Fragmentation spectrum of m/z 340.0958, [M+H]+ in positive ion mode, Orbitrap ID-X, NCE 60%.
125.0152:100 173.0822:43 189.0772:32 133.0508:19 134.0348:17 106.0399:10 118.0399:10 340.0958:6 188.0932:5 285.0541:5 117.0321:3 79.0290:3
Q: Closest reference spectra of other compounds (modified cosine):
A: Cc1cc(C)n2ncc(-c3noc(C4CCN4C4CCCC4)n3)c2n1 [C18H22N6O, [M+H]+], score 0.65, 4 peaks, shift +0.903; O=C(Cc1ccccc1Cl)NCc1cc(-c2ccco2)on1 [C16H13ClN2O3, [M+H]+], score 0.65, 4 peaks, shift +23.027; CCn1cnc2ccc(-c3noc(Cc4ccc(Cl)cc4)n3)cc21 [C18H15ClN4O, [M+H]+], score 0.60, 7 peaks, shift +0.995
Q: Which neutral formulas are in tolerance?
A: C17H14ClN5O (-0.5 ppm), C10H21F3NO4PS (+1.2 ppm), C13H15FN5O3P (-3.3 ppm), C15H18NO6P (+4.0 ppm); 43 CHNOPSFCl formulas within 5 ppm
Q: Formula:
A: C17H14ClN5O
Q: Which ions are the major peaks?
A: 188.0932 C9H10N5+; 125.0152 C7H6Cl+; 118.0399 C6H4N3+
Q: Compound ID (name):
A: 5-[(3-CHLOROPHENYL)METHYL]-3-{3-ETHYL-[1,2,4]TRIAZOLO[4,3-A]PYRIDIN-6-YL}-1,2,4-OXADIAZOLE
Q: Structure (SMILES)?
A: CCc1nnc2ccc(-c3noc(Cc4cccc(Cl)c4)n3)cn12
